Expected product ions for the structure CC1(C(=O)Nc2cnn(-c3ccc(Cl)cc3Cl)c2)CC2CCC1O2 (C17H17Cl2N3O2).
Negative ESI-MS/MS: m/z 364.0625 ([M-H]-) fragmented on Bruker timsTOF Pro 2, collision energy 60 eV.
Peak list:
abundant (over 30%): 189.9944, 197.9762, 224.9639, 161.9976 | less abundant (5 to 30%): 172.9906 [C9H2ClN2-], 301.0808, 208.9681 [C9H3Cl2N2-], 127.0219, 162.0010 | low abundance (up to 5%): 191.0022, 209.0833, 127.0329, 201.0184, 210.9823
